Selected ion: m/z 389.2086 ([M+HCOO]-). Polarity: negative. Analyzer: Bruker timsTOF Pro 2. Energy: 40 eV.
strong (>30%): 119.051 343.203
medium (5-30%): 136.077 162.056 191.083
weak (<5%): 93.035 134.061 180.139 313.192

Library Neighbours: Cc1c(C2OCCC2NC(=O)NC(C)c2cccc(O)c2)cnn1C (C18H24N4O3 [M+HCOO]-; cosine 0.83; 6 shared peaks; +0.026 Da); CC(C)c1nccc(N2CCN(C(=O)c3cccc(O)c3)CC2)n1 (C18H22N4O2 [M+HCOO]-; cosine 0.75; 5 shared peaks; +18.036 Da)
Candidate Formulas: C20H28N2O3 (+1.2 ppm), C15H31F3N2OS (-1.5 ppm), C17H32ClF3O (+3.0 ppm), C18H25FN6 (-6.0 ppm), C18H27F3N2O (+8.3 ppm); 26 CHNOPSFCl formulas within 10 ppm
Formula: C20H28N2O3
Smiles: C1CC(C2N(C(=O)NC(C)c3cccc(O)c3)CC23CCC3)CCO1
